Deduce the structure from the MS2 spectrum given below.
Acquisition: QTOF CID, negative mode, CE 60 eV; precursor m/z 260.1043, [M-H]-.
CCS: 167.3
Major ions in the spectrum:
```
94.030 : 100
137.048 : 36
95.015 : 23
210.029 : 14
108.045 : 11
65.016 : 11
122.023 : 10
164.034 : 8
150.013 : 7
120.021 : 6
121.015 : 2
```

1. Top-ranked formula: C13H15N3O3
2. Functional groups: amide, methoxy, benzene ring, pyrazole
3. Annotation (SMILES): COc1cc(NC(=O)c2cnn(C)c2)cc(OC)c1
